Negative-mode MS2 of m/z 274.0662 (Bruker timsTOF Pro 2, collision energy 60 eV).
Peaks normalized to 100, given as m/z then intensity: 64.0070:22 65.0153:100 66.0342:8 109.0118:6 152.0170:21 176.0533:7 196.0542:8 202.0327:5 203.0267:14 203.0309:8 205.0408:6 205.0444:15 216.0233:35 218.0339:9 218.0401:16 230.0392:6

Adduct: [M-H]-
Neutral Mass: 275.0728
Precursor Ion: C13H12N3O2S-
Fragments: 230.0392 C11H8N3OS-, 218.0401 C10H8N3OS-, 216.0233 C10H6N3OS-, 66.0342 C4H4N-
Formula: C13H13N3O2S
Rdbe: 9
Groups: thiophene; pyrimidine
Smiles: Cc1cc(Cc2nc3sc(C)c(C)c3c(=O)[nH]2)no1
Name: 5,6-dimethyl-2-[(5-methyl-1,2-oxazol-3-yl)methyl]-3H,4H-thieno[2,3-d]pyrimidin-4-one
